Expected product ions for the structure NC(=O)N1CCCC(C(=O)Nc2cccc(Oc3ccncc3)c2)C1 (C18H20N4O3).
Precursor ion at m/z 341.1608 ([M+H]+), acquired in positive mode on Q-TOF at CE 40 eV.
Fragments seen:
- >30%: 84.081,112.076,213.067
- 5-30%: 94.065,127.087,170.060,185.071,187.087,199.087,225.066,239.082,324.135
- <5%: 110.060,155.082,280.145,296.140
CCS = 187.9
